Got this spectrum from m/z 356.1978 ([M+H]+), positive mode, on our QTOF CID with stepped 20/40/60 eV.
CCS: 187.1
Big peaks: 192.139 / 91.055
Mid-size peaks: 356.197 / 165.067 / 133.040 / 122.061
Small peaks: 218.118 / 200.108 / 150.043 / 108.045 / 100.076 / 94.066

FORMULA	C20H25N3O3
GROUPS	methoxy, urea, benzene ring, pyridine
SMILES	COc1ccc(CNC(=O)N(Cc2ccccc2)CC2CCCO2)cn1
NAME	1-benzyl-3-[(6-methoxypyridin-3-yl)methyl]-1-[(oxolan-2-yl)methyl]urea
